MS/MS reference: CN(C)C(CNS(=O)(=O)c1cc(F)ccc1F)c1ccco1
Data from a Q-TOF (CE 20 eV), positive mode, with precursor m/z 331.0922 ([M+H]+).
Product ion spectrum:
+++ (above 30% of base peak) | 109.0525, 286.0350
++ (5-30%) | 108.0450, 331.0926
+ (below 5%) | 80.0496, 81.0336
CCS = 168.5
